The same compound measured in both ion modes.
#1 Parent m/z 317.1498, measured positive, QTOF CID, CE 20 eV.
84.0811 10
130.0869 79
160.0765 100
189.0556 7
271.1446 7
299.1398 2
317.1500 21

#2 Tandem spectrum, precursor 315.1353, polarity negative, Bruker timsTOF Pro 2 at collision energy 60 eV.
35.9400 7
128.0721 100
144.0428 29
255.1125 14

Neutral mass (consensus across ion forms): 316.1425 from 317.1498 as [M+H]+; 316.1426 from 315.1353 as [M-H]-
Question: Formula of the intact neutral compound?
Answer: C17H20N2O4
Question: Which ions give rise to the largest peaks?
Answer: from the [M+H]+ precursor, 271.1446 C16H19N2O2+; 160.0765 C10H10NO+; 130.0869 C6H12NO2+; 84.0811 C5H10N+
Question: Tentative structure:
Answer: COc1ccc2[nH]cc(CC(=O)N3CCCCC3C(=O)O)c2c1
